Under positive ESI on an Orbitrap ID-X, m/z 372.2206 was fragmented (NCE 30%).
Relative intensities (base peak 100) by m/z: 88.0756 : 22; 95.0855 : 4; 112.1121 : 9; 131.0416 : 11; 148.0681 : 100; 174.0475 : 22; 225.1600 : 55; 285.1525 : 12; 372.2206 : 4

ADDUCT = [M+H]+
NEUTRAL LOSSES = C4H9NO (morpholine) to 285.1525
FORMULA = C17H27F2N5O2
SMILES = c1cn(C(F)F)c(CNC(=O)NCC2(N3CCOCC3)CCCCC2)n1
